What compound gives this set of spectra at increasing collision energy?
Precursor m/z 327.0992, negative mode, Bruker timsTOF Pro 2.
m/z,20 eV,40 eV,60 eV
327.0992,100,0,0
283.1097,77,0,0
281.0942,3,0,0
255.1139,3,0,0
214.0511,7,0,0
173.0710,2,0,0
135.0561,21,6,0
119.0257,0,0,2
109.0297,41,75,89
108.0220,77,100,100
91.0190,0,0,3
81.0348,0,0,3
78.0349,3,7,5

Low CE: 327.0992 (C17H15N2O5-) most intense. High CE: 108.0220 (C6H4O2-) most intense.
adduct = [M-H]-
fragments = 283.1097 C16H15N2O3-, 135.0561 C7H7N2O-, 109.0297 C6H5O2-, 108.0220 C6H4O2-
formula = C17H16N2O5
smiles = CN(CC1COc2ccccc2O1)C(=O)c1ccc(C(=O)O)nc1
